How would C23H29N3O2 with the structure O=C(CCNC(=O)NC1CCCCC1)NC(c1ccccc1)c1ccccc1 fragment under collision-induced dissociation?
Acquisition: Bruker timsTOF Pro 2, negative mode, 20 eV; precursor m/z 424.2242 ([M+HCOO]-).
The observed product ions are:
236.1094 17 C16H14NO-
253.1351 100 C16H17N2O-
378.2189 87 C23H28N3O2-
